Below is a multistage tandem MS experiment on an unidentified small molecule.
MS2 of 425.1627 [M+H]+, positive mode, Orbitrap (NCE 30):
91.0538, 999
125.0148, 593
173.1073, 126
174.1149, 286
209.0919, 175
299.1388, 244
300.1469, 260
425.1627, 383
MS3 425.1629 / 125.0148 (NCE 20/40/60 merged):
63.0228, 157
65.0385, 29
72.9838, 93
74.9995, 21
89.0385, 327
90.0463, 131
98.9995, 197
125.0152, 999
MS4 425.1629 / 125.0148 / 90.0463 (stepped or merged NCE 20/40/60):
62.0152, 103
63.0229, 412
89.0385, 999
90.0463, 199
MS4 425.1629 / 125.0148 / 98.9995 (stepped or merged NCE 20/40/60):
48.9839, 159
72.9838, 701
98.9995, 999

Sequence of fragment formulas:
C24H26ClN2O3+, minus C17H20N2O3 gives C7H6Cl+, minus Cl gives C7H6+
C24H26ClN2O3+, minus C17H20N2O3 gives C7H6Cl+, minus C2H2 gives C5H4Cl+
FORMULA: C24H25ClN2O3
SMILES: O=c1cc(CN2CCN(Cc3ccccc3)CC2)occ1OCc1cccc(Cl)c1
